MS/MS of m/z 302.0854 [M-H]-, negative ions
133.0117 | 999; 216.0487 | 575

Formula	C16H17NO3S
Fragments	216.0487 C12H10NOS-; 133.0117 C8H5S-
Smiles	CC(CN(C(=O)c1cc2ccccc2s1)C1CC1)C(=O)O
Name	3-[1-(1-benzothiophen-2-yl)-N-cyclopropylformamido]-2-methylpropanoic acid
Instrument	Bruker timsTOF Pro 2
Collision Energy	20/40/60 eV combined
Ccs	182.3
